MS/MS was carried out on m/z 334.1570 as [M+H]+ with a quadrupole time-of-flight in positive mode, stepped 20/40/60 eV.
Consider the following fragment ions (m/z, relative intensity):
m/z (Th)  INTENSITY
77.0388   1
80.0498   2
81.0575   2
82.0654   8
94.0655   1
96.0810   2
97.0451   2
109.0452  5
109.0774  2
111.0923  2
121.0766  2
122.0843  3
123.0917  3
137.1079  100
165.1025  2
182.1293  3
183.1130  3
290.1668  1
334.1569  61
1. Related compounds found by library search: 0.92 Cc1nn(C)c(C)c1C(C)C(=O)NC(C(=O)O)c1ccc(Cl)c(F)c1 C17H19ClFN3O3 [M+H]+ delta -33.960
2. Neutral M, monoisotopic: 333.1489
3. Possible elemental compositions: C10H26ClFN5O2P (+0.2 ppm), C12H24ClN7S (-1.6 ppm), C17H20FN3O3 (+2.6 ppm), C14H25Cl2N5 (+3.1 ppm); 49 CHNOPSFCl formulas within 10 ppm
4. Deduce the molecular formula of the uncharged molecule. C17H20FN3O3
5. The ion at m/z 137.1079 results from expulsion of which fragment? C9H8FNO3
6. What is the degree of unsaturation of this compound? 9
7. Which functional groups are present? carboxylic acid, amide, benzene ring, pyrazole, aryl fluoride
8. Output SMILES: N(C(=O)C(C)c1c(C)nn(C)c1C)C(C(=O)O)c1ccccc1F
